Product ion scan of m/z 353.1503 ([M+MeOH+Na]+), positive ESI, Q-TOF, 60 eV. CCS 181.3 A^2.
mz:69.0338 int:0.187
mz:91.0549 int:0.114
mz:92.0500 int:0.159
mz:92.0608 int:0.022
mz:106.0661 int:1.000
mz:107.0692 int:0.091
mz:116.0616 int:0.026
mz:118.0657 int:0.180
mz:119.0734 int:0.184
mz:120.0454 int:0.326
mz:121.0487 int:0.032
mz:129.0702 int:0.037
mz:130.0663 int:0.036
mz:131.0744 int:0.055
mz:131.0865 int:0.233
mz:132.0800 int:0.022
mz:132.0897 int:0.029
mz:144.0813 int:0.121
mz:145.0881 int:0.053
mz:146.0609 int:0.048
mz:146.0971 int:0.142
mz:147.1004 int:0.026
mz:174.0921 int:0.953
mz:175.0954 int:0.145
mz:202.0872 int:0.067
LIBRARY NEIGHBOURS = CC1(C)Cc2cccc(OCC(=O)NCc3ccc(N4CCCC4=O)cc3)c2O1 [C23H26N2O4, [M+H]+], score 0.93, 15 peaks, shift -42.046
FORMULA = C14H22N2O3S
SMILES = CN1CCOC(CNCc2ccc(S(C)(=O)=O)cc2)C1
